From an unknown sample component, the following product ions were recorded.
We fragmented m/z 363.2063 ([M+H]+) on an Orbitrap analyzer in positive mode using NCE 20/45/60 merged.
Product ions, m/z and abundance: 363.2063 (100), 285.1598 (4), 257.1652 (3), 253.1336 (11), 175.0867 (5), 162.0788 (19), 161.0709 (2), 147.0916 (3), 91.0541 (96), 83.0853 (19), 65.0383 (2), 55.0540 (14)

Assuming [M+H]+, subtracting the adduct gives 363.2063 - 1.0073 = 362.1990 Da for the neutral.
21 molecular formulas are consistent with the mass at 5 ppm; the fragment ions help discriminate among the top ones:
C13H24F2N8O2 0.0 ppm, 96%
C23H26N2O2 -1.1 ppm, 100%
C14H28FN6O2P -1.4 ppm, 99%
C15H28ClFN6O -1.9 ppm, 95%
C16H23FN8O +3.1 ppm, 98%
Fragment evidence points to C23H26N2O2; deviation -1.1 ppm, 12 rings plus double bonds.
The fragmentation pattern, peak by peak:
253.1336 C16H17N2O+, loss of C7H10O
162.0788 C9H10N2O+, loss of C14H17O
91.0541 C7H7+, loss of C16H20N2O2; benzyl/tropylium
83.0853 C6H11+, loss of C17H16N2O2
55.0540 C4H7+, loss of C19H20N2O2
Fragment-to-structure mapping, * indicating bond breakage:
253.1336 *Nc1ccc2c(c1)CCC(=O)N2Cc1ccccc1
162.0788 *Nc1ccc2c(c1)CCC(=O)N2*
91.0541 *Cc1ccccc1
83.0853 *C1CCCCC1
Formula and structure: C23H26N2O2; O=C(Nc1ccc2c(c1)CCC(=O)N2Cc1ccccc1)C1CCCCC1
